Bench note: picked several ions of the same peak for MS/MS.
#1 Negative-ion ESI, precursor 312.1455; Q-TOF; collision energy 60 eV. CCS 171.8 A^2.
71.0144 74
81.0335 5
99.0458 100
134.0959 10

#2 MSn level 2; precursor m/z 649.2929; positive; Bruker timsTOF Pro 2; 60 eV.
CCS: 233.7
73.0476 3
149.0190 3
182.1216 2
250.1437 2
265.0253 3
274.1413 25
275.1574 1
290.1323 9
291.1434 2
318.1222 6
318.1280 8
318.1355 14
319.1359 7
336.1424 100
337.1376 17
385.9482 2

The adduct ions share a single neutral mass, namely 313.1528 from 312.1455 as [M-H]-, 313.1518 from 649.2929 as [2M+Na]+.
1. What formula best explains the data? C15H23NO6
2. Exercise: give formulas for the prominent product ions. from the [M-H]- precursor, 134.0959 C9H12N-; 99.0458 C5H7O2-; 81.0335 C5H5O-; 71.0144 C3H3O2-
3. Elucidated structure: O=C(OC1CCOC1)N1CCCC(O)(C2(C(=O)O)CCC2)C1
